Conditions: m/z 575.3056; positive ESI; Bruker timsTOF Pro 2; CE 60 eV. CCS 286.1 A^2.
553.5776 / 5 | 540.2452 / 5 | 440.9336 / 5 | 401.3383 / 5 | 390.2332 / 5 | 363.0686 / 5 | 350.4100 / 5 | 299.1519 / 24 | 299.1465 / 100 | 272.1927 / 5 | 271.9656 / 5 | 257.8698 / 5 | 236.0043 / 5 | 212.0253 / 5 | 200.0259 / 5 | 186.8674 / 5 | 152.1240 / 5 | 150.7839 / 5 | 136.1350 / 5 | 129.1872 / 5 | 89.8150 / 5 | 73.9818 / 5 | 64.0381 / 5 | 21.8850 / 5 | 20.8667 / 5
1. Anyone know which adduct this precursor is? [2M+Na]+
2. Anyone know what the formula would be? C14H20N4O2
3. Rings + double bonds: 7
4. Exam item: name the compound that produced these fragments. 1-acetyl-N-(2-methyl-4,5,6,7-tetrahydro-2H-indazol-4-yl)azetidine-3-carboxamide
5. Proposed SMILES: CC(=O)N1CC(C(=O)NC2CCCc3nn(C)cc32)C1
